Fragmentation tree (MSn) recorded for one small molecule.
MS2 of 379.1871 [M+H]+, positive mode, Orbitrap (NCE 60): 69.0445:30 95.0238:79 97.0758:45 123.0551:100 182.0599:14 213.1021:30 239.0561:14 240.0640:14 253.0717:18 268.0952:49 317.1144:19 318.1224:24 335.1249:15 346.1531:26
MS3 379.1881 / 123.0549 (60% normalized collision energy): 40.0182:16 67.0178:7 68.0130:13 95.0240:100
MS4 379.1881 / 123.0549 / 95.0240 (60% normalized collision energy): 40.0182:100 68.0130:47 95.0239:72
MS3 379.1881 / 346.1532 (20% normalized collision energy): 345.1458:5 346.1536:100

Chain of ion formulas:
C20H23N6O2+, minus C14H16N4O gives C6H7N2O+, minus C2H4 gives C4H3N2O+
C20H23N6O2+, minus CH5O gives C19H18N6O+
Provide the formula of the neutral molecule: C20H22N6O2
Compound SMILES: CCn1nccc1C(=O)Nc1cc(-c2cc3c(OC)cccc3n2CC)[nH]n1
Identity: 1-ethyl-N-[3-(1-ethyl-4-methoxy-1H-indol-2-yl)-1H-pyrazol-5-yl]-1H-pyrazole-5-carboxamide
